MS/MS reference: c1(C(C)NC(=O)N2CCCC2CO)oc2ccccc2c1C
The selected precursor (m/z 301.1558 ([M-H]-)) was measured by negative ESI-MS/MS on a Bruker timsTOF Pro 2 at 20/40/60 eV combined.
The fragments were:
# Short, below 5%
100.0769 [C5H10NO-] 133.0649 [C9H9O-]
# Medium, 5-30%
131.0496 [C9H7O-] 157.0650 [C11H9O-]
# Tall, above 30% of base peak
200.0717 [C12H10NO2-] 301.1561 [C17H21N2O3-]
Collision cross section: 177.0
